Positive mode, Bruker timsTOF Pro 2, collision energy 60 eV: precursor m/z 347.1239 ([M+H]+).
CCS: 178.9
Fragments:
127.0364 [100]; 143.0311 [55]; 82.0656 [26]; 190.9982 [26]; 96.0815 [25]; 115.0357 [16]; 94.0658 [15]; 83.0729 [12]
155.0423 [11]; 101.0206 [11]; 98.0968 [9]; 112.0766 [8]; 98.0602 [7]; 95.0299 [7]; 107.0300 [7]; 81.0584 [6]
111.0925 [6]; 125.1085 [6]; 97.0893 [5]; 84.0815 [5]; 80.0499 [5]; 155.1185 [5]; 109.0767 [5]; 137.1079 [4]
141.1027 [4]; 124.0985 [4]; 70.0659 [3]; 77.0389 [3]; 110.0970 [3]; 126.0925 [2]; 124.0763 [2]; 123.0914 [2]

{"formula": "C15H20F2N2O3S", "smiles": "Cc1cc(S(=O)(=O)N2CCOC3CCN(C)CC32)c(F)cc1F"}
